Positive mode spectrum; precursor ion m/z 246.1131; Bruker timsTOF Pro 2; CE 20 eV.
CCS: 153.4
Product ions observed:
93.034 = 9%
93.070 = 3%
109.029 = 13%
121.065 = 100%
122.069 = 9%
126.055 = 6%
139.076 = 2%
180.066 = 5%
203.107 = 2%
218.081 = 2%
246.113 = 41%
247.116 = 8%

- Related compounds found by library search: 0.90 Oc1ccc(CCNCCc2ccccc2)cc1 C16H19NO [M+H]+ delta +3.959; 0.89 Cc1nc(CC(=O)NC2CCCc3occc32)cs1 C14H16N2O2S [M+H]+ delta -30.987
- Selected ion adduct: [M+H-CH3OH]+
- Exact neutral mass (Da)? 277.1314
- Suggest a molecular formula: C15H19NO4
- Moieties: ester; amide; methoxy; furan
- Connectivity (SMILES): c1(C(=O)NC2C3CCC(C3)C2C(=O)OC)ccc(C)o1
